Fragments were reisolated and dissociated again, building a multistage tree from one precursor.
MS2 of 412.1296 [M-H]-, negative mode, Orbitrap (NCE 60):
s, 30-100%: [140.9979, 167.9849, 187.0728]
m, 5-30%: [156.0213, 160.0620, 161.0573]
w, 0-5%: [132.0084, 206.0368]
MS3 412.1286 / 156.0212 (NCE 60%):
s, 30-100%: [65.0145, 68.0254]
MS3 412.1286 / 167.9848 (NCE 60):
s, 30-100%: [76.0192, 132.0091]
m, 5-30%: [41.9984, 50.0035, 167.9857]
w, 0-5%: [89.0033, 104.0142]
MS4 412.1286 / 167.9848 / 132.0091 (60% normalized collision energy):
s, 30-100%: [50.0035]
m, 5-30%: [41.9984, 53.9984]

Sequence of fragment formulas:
C19H19ClN7O2-, minus C12H16N6 gives C7H3ClNO2-, minus ClH gives C7H2NO2-
{"formula": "C19H20ClN7O2", "smiles": "c1(-n2cncn2)cc(N2CCCC(C(=O)Nc3cc(Cl)ccc3OC)C2)ncn1"}
